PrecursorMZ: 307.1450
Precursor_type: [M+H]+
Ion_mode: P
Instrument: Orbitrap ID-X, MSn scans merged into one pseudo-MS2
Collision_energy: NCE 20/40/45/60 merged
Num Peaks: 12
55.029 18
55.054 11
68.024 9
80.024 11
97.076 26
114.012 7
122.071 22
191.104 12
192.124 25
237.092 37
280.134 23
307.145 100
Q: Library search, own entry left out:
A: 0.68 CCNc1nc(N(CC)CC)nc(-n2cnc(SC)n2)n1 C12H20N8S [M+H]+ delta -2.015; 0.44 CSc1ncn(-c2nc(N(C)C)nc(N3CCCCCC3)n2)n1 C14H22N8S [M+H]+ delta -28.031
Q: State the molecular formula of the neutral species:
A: C12H18N8S
Q: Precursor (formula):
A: C12H19N8S+
Q: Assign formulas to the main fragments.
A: 192.124 C9H14N5+; 114.012 C3H4N3S+; 68.024 C2H2N3+; 55.054 C4H7+
Q: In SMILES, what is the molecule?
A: CCNc1nc(N2CCCC2)nc(-n2cnc(SC)n2)n1
Q: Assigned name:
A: N-ETHYL-4-[3-(METHYLSULFANYL)-1H-1,2,4-TRIAZOL-1-YL]-6-(PYRROLIDIN-1-YL)-1,3,5-TRIAZIN-2-AMINE
